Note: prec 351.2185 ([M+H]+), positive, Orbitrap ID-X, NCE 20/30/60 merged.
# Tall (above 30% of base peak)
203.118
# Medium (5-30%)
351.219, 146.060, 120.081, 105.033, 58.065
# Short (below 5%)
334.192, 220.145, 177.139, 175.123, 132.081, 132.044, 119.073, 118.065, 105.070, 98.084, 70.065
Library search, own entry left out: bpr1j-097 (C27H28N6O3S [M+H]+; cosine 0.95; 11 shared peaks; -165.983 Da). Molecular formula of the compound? C21H26N4O. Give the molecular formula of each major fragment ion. 203.118 C12H15N2O+; 146.060 C9H8NO+; 120.081 C8H10N+; 105.033 C7H5O+; 58.065 C3H8N+. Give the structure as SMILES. CN1CCN(c2ccc(C(=O)Nc3ccc(C4CC4N)cc3)cc2)CC1.
